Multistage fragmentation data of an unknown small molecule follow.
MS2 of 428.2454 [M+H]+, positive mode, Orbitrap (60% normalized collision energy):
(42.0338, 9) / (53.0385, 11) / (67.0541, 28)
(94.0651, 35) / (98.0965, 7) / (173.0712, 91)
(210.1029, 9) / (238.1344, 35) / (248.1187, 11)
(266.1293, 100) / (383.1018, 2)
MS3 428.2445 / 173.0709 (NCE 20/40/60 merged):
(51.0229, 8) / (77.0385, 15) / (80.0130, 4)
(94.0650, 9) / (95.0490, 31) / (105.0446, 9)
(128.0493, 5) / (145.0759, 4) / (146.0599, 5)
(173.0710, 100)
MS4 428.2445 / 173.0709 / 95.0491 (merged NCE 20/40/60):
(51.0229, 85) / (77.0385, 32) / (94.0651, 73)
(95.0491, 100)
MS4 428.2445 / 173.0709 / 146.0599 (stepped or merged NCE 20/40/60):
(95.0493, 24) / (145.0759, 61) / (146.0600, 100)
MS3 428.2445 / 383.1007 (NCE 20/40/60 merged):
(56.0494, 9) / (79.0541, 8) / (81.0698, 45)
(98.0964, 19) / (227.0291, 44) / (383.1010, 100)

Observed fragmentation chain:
C26H30N5O+, minus C16H21N3 gives C10H9N2O+, minus C4H2N2 gives C6H7O+
C26H30N5O+, minus C16H21N3 gives C10H9N2O+, minus CHN gives C9H8NO+
{"formula": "C26H29N5O", "smiles": "c1cc(-c2ccccc2)nnc1N1CCCC(C(=O)N2CCN(c3ccccc3)CC2)C1"}
